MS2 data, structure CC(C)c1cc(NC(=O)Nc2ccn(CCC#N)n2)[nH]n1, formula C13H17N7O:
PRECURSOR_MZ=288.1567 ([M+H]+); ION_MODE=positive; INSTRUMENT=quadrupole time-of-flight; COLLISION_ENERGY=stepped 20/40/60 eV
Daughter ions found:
126.1034/100 C6H12N3+
288.1576/86 C13H18N7O+
137.0831/58 C6H9N4+
84.0567/53 C3H6N3+
152.0827/51 C7H10N3O+
110.0359/41 C4H4N3O+
96.0565/10 C4H6N3+
163.0621/5 C7H7N4O+
82.0407/4 C3H4N3+
110.0722/3 C5H8N3+
136.0510/3 C6H6N3O+
